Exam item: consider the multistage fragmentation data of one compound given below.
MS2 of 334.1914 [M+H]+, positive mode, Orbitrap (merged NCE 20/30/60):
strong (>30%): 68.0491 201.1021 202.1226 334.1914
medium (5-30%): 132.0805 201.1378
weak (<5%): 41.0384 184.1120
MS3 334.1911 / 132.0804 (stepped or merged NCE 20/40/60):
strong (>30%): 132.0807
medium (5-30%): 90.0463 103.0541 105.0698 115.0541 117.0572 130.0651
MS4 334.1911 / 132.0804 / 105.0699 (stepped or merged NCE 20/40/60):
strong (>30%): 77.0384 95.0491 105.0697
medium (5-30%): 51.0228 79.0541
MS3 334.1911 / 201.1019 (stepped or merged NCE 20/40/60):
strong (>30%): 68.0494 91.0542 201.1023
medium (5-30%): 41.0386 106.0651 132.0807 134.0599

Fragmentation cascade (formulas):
C21H24N3O+, minus C12H14N2O gives C9H10N+, minus CHN gives C8H9+
C21H24N3O+, minus C9H11N gives C12H13N2O+
Formula	C21H23N3O
Smiles	Cc1ccccc1NC(=O)NCC#CCN1CCc2ccccc2C1
